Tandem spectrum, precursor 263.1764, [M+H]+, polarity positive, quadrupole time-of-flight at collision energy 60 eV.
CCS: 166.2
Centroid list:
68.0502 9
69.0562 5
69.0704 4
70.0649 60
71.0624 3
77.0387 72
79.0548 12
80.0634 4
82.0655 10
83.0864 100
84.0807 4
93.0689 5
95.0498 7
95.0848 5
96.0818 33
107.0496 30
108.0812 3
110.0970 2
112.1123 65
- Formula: C15H22N2O2
- What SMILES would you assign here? CC1(C)CNCCC1NC(=O)COc1ccccc1
